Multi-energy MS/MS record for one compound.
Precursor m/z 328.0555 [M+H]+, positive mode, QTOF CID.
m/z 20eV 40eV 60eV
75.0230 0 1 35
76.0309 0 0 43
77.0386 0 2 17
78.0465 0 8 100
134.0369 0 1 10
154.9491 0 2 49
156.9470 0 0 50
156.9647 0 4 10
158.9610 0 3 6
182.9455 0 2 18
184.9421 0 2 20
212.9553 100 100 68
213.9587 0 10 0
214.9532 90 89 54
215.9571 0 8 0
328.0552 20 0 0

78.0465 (C6H6+) becomes the base peak at high energy, while 212.9553 (C8H6BrO2+) holds that role at low energy.
{"fragments": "212.9553 C8H6BrO2+; 182.9455 C7H4BrO+; 154.9491 C6H4Br+; 134.0369 C8H6O2+; 78.0465 C6H6+; 77.0386 C6H5+; 76.0309 C6H4+; 75.0230 C6H3+", "formula": "C14H18BrNO3", "smiles": "CC1CN(Cc2cc3c(cc2Br)OCO3)CC(C)O1"}
